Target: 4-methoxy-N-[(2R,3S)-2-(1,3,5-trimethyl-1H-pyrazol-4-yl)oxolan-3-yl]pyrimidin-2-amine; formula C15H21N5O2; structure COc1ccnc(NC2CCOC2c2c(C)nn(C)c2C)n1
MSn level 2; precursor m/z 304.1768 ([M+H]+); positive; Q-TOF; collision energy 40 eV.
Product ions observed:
<mz>286.166 194.093 179.119 176.082 161.108 151.087 149.108 146.084 138.067 126.067 123.092 109.040</mz>
<intensity>215 279 170 203 380 362 187 149 333 184 1000 203</intensity>
Ion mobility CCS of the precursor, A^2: 171.2
